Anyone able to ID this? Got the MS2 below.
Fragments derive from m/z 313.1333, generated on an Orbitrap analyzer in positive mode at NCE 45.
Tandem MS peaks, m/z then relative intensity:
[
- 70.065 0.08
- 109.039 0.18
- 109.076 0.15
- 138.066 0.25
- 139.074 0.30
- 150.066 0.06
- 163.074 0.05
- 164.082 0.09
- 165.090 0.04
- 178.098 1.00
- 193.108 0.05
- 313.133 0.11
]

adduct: [M+H]+
formula: C13H20N4O3S
rdbe: 6
groups: methoxy; aniline nitrogen; sulfonamide; pyrrolidine; pyrimidine
smiles: COc1ccnc(N2CCC(N(C)S(=O)(=O)C3CC3)C2)n1
